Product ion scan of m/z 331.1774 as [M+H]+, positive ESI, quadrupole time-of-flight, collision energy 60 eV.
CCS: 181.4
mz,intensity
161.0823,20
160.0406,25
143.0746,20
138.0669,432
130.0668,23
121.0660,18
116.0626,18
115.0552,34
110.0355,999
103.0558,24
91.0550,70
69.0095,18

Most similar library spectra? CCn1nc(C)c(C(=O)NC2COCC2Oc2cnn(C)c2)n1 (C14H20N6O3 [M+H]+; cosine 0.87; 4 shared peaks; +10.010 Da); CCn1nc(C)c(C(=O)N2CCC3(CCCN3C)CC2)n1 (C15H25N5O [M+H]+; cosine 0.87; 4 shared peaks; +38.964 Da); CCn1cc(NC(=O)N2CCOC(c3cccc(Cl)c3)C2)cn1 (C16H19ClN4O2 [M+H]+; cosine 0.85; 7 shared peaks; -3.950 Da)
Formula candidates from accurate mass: C16H30Cl2F2 (+2.6 ppm), C17H22N4O3 (+2.8 ppm), C12H23ClN8O (+5.4 ppm), C13H28ClFN2O4 (-6.2 ppm), C10H19FN10O2 (+7.5 ppm); 37 CHNOPSFCl formulas within 10 ppm
Composition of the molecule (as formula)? C17H22N4O3
Peaks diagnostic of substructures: 91.0550 = benzyl/tropylium
Report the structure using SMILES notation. CCn1nc(C)c(C(=O)N2CCOC(c3cccc(OC)c3)C2)n1
What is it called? 4-(2-ethyl-5-methyl-2H-1,2,3-triazole-4-carbonyl)-2-(3-methoxyphenyl)morpholine
